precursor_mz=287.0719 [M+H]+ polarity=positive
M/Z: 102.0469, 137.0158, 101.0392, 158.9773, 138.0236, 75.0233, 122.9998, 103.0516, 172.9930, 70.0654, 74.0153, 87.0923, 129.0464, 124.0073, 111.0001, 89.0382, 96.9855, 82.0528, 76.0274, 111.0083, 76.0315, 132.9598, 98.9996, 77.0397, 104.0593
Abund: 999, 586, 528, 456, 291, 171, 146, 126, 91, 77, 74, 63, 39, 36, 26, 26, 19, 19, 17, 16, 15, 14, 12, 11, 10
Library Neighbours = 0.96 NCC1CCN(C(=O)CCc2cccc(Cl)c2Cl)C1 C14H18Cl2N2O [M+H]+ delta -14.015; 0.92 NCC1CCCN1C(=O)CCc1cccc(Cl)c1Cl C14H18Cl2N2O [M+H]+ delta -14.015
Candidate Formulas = C13H16Cl2N2O (+2.3 ppm), C10H20FO2PS2 (+6.9 ppm), C9H16FO7P (+10.0 ppm); 50 CHNOPSFCl formulas within 10 ppm
Formula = C13H16Cl2N2O
Precursor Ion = C13H17Cl2N2O+
Diagnostic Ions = 70.0654 = pyrrolinium (proline/pyrrolidine immonium)
Groups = amide; primary amine; benzene ring; pyrrolidine; aryl chloride
Smiles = NC1CCN(C(=O)CCc2cccc(Cl)c2Cl)C1
Instrument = Bruker timsTOF Pro 2
Collision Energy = 60 eV
Ccs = 159.7
